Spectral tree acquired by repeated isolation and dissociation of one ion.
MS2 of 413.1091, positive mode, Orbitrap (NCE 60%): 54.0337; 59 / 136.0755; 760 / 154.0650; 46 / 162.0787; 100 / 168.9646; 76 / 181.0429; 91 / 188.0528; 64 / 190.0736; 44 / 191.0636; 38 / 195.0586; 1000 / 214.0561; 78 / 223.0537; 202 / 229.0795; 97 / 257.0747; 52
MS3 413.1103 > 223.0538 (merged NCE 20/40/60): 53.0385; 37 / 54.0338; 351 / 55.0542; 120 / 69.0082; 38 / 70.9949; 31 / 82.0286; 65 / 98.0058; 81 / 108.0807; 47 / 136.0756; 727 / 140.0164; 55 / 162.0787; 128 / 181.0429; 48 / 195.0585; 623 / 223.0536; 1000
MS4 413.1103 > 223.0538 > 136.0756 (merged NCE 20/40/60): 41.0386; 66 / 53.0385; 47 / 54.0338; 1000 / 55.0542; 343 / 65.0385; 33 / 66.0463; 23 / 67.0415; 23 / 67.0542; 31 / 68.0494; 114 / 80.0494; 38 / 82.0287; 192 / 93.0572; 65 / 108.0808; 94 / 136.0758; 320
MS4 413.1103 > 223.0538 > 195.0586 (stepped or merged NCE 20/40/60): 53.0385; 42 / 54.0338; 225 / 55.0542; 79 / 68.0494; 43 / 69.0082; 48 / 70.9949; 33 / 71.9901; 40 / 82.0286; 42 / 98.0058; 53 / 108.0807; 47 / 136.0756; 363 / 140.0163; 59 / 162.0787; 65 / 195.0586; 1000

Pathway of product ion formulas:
C20H21N4O2S2+ -(C10H10N2S)-> C10H11N2O2S+ -(C2HNOS)-> C8H10NO+
C20H21N4O2S2+ -(C10H10N2S)-> C10H11N2O2S+ -(CO)-> C9H11N2OS+
- Adduct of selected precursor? [M+H]+
- Give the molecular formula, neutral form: C20H20N4O2S2
- Propose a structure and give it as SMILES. Cc1nc(-c2ccccc2NC(=O)CC2CSc3nc(C)c(C)c(=O)n32)cs1
